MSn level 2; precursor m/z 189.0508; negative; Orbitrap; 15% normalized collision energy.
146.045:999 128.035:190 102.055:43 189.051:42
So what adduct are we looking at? [M-H]-
Q: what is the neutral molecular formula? C6H10N2O5
What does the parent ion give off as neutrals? CHNO (isocyanic acid) to 146.045
Structural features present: carboxylic acid; urea
Annotation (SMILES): NC(=O)NC(CCC(=O)O)C(=O)O
Record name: Carglumic acid
Where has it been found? Homo sapiens, Caenorhabditis elegans
